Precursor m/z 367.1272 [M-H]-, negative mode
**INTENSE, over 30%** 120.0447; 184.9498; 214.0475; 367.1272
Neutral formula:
C18H19F3N2O3
Suggested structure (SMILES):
c1(C(C)NC(=O)c2ccc(=O)n(CCOC)c2)cccc(C(F)(F)F)c1
MS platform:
Orbitrap ID-X
Energy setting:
NCE 30
